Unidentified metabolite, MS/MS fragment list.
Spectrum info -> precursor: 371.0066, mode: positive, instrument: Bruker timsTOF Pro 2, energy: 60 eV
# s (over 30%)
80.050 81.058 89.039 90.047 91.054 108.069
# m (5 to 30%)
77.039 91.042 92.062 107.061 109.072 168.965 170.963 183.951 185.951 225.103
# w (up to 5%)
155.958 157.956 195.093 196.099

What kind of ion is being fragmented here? [M+H]+. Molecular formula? C14H15BrN2O3S. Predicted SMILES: COc1cc(C)c(Br)cc1S(=O)(=O)Nc1ncccc1C.
